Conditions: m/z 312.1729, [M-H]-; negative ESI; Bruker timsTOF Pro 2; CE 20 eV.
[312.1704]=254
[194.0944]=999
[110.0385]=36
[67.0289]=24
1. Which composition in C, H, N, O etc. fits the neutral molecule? C18H23N3O2
2. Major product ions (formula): 194.0944 C9H12N3O2-
3. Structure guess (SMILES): c1cc(C(=O)N(CCc2ccc(C)cc2)CC2CCCO2)n[nH]1
